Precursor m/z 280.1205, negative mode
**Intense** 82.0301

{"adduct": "[M-H]-", "candidate_formulas": "C15H15N5O (+0.4 ppm), C15H23NS2 (+2.1 ppm), C13H20N3O2P (-5.5 ppm), C9H20ClN5O3 (+8.2 ppm); 17 CHNOPSFCl formulas within 10 ppm", "formula": "C15H15N5O", "precursor_ion": "C15H14N5O-", "fragments": "82.0301 C4H4NO-", "smiles": "Cc1cc(NCc2cc(C)on2)nc(-c2ccncc2)n1", "name": "6-methyl-N-[(5-methyl-1,2-oxazol-3-yl)methyl]-2-(pyridin-4-yl)pyrimidin-4-amine", "instrument": "Bruker timsTOF Pro 2", "collision_energy": "20 eV", "ccs": "184.2"}
